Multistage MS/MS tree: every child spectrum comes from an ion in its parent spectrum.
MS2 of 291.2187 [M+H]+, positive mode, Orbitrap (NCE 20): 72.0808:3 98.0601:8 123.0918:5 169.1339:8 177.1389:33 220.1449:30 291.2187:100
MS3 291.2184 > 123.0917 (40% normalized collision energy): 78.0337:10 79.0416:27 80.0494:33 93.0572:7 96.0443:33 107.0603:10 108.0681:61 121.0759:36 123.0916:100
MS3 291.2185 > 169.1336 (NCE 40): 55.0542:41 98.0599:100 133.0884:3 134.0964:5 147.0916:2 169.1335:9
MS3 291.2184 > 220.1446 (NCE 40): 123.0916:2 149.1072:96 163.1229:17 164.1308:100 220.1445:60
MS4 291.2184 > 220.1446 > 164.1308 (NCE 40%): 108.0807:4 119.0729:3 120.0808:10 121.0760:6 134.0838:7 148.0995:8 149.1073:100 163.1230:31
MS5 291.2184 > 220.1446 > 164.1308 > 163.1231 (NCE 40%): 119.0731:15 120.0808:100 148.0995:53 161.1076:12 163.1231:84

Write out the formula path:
C16H27N4O+ -(C9H16N2O)-> C7H11N2+
C16H27N4O+ -(C7H10N2)-> C9H17N2O+
C16H27N4O+ -(C4H9N)-> C12H18N3O+ -(C2H2NO)-> C10H16N2+ -(H)-> C10H15N2+
1. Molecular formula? C16H26N4O
2. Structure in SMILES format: CN(C)c1ccc(C(C)(C)CNC(=O)N2CCCC2)cn1
